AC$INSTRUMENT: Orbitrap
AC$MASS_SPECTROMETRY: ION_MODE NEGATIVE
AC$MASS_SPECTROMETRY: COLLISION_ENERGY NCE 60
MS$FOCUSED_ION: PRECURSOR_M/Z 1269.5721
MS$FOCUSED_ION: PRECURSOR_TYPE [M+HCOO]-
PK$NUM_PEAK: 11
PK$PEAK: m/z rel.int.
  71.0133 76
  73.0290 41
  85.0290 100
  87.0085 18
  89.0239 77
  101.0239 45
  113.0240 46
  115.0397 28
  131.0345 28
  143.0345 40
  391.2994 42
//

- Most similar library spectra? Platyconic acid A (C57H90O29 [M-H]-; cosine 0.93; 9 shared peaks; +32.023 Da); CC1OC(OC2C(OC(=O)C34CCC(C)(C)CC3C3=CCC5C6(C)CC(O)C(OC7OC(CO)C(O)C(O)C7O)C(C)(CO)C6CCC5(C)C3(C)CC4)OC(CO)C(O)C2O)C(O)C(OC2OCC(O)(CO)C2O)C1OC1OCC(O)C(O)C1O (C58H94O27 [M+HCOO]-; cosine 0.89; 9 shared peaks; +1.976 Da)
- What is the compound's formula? C57H92O28
- What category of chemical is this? Terpene glycosides
- What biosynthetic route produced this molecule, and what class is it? Terpenoids / Triterpenoids / Oleanane triterpenoids
- Compound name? Platycodin D
- Any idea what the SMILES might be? CC1OC(OC2C(OC(=O)C34CCC(C)(C)CC3C3=CCC5C6(C)CC(O)C(OC7OC(CO)C(O)C(O)C7O)C(CO)(CO)C6CCC5(C)C3(C)CC4O)OCC(O)C2O)C(O)C(O)C1OC1OCC(O)C(OC2OCC(O)(CO)C2O)C1O
- Anyone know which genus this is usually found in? Platycodon
